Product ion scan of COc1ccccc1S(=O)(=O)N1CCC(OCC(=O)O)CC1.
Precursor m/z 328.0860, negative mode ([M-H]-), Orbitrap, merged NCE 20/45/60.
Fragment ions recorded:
mz,intensity,formula
63.962,40,O2S-
71.050,56,C4H7O-
75.008,164,C2H3O3-
93.034,123,C6H5O-
107.037,94,
108.021,130,
153.996,62,C6H4NO2S-
156.996,174,C6H5O3S-
172.007,105,C6H6NO3S-
186.022,221,C7H8NO3S-
238.054,67,C11H12NO3S-
328.086,999,C14H18NO6S-
